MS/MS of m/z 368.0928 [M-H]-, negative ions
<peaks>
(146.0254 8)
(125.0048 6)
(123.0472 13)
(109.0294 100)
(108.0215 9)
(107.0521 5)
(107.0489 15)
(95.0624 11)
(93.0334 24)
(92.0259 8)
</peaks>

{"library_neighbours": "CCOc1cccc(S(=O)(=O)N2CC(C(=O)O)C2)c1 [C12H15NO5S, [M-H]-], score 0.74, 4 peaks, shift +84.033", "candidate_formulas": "C15H19N3O6S (+1.7 ppm), C18H15F4NO3 (+3.4 ppm), C15H20Cl2F3N3 (+3.9 ppm); 122 CHNOPSFCl formulas within 10 ppm", "formula": "C15H19N3O6S", "groups": "carboxylic acid, methoxy, sulfonamide, benzene ring, pyrazole", "name": "5-{[(1,3-dimethyl-1H-pyrazol-5-yl)methyl]sulfamoyl}-2,3-dimethoxybenzoic acid", "smiles": "c1(S(=O)(=O)NCc2cc(C)nn2C)cc(OC)c(OC)c(C(=O)O)c1", "instrument": "Bruker timsTOF Pro 2", "collision_energy": "60 eV", "ccs": "187.8"}
